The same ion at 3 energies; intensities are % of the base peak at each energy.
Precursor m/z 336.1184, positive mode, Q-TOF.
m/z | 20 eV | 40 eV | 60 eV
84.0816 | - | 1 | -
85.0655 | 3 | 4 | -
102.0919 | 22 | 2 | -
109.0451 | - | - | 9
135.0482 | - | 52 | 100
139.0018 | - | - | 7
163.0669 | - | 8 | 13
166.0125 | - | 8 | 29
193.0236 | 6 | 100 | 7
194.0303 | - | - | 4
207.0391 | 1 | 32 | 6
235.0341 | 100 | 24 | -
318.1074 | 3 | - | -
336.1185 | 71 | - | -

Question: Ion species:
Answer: [M+H]+
Question: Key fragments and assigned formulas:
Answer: 235.0341 C11H8FN2OS+; 207.0391 C10H8FN2S+; 193.0236 C9H6FN2S+; 163.0669 C9H8FN2+; 102.0919 C5H12NO+
Question: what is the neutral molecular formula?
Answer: C16H18FN3O2S
Question: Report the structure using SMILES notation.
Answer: O=C(CSc1ncc(-c2ccc(F)cc2)[nH]1)NCC1CCCO1
Question: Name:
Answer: 2-{[5-(4-fluorophenyl)-1H-imidazol-2-yl]sulfanyl}-N-[(oxolan-2-yl)methyl]acetamide
